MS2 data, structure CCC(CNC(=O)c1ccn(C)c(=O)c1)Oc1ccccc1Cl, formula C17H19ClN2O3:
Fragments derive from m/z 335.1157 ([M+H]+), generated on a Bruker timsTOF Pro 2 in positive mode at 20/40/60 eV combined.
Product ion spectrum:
0-5%	179.119; 177.067 [C9H9N2O2+]; 78.034 [C5H4N+]; 123.068; 164.107 [C10H14NO+]; 122.061; 138.089
5-30%	80.050 [C5H6N+]; 108.045 [C6H6NO+]; 151.099; 165.067 [C8H9N2O2+]; 150.092 [C9H12NO+]; 193.098 [C10H13N2O2+]; 125.072 [C6H9N2O+]
30-100%	136.076 [C8H10NO+]; 335.116 [C17H20ClN2O3+]; 207.114 [C11H15N2O2+]; 136.040 [C7H6NO2+]; 109.053; 153.067 [C7H9N2O2+]
CCS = 177.3
